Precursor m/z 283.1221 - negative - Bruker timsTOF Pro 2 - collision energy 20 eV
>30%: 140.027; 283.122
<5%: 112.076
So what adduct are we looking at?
[M-H]-
Possible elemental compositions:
C14H21ClN2O2 (+0.8 ppm), C12H17FN4O3 (+3.2 ppm), C9H22Cl2N6 (+3.8 ppm), C10H14F2N8 (-5.5 ppm), C7H15F3N8O (-9.6 ppm); 25 CHNOPSFCl formulas within 10 ppm
Deduce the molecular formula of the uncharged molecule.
C14H21ClN2O2
Connectivity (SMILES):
Cc1cccc(Cl)c1NC(=O)CNC(CO)C(C)C
